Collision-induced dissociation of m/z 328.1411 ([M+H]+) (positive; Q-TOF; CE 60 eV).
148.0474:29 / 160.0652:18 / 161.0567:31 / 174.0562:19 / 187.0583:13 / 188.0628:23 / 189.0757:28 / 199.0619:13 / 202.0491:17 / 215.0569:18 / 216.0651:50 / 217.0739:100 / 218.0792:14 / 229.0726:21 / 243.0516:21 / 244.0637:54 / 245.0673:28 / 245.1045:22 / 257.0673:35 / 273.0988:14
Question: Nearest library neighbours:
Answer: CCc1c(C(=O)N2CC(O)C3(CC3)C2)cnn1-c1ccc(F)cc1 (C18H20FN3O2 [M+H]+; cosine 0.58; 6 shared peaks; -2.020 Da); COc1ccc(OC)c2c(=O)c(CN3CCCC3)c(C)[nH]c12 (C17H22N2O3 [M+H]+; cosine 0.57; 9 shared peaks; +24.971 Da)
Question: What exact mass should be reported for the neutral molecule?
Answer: 327.1331
Question: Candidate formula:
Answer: C16H17N5O3
Question: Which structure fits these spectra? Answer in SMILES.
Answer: CCCc1nc2c3cc(OC)c(OC)cc3n(CC#N)c(=O)n2n1
